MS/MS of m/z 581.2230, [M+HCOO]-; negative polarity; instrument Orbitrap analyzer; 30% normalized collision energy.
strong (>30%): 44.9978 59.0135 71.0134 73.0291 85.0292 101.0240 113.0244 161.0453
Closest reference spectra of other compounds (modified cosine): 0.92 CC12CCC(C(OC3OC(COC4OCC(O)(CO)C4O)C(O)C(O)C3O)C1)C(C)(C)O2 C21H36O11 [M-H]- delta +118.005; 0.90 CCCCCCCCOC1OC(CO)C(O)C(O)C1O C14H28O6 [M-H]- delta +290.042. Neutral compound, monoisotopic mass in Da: 536.2258. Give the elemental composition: C27H36O11. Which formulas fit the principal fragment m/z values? 161.0453 C6H9O5-; 113.0244 C5H5O3-; 101.0240 C4H5O3-; 85.0292 C4H5O2-; 73.0291 C3H5O2-; 71.0134 C3H3O2-; 59.0135 C2H3O2-; 44.9978 CHO2-. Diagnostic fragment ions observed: 113.0244 = hexuronic-acid or hexose ring fragment; 59.0135 = acetate or sugar cross-ring ion. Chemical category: Phenylpropanoids and polyketides > 2-arylbenzofuran flavonoids. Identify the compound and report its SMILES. COc1ccc(C2Oc3c(OC)cc(CCCO)cc3C2COC2OC(CO)C(O)C(O)C2O)cc1OC.
